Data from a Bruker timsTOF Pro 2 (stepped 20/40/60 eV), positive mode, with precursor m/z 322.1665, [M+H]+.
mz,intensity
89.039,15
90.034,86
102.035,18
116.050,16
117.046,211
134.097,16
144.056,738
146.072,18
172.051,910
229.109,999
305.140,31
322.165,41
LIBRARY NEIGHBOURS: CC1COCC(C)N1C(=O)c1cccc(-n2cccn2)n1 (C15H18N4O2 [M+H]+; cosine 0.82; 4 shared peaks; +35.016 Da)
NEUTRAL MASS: 321.1590
FORMULA: C18H19N5O
SMILES: CC(CNC(=O)c1cccc(-c2ncn[nH]2)c1)Nc1ccccc1
